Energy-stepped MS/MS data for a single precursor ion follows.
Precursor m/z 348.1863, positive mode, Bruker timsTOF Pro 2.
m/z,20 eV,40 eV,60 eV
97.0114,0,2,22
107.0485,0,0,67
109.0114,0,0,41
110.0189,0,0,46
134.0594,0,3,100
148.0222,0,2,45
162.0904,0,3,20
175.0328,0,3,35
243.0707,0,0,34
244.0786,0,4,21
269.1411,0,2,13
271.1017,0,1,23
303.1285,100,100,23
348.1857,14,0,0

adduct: [M+H]+
fragments: 303.1285 C15H19N4OS+; 271.1017 C14H15N4S+; 243.0707 C12H11N4S+; 110.0189 C6H6S+; 109.0114 C6H5S+; 97.0114 C5H5S+
formula: C17H25N5OS
name: [1-(6-{[2-(dimethylamino)-2-(thiophen-2-yl)ethyl]amino}pyrimidin-4-yl)pyrrolidin-2-yl]methanol
smiles: CN(C)C(CNc1cc(N2CCCC2CO)ncn1)c1cccs1
